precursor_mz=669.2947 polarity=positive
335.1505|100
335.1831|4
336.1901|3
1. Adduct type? [2M+H]+
2. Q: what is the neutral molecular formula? C19H18N4O2
3. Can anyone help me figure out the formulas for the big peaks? 335.1505 C19H19N4O2+
4. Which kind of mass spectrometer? Bruker timsTOF Pro 2
5. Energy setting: 20 eV
6. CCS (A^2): 249.9
